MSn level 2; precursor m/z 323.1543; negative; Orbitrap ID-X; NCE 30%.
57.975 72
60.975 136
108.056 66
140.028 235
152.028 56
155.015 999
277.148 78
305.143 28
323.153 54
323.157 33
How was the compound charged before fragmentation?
[M-H]-
What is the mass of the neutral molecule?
324.1620
Best-fit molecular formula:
C15H24N4O2S
Top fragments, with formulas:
277.148 C14H21N4S-, 152.028 C6H6N3S-, 140.028 C5H6N3S-, 108.056 C5H6N3-, 60.975 CHOS-, 57.975 CNS-
Structure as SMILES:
CC1CCCC(NC(=O)C[S+]([O-])c2n[nH]c(C3CC3)n2)C1C
Compound:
2-[(5-cyclopropyl-1H-1,2,4-triazol-3-yl)sulfinyl]-N-(2,3-dimethylcyclohexyl)acetamide
